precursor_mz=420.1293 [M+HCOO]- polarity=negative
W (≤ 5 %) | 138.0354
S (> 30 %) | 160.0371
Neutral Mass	375.1307
Formula	C18H16F3N5O
Smiles	Cn1nc(-c2cccnc2)cc1CNC(=O)Nc1ccc(C(F)(F)F)cc1
Instrument	Orbitrap ID-X
Collision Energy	NCE 60
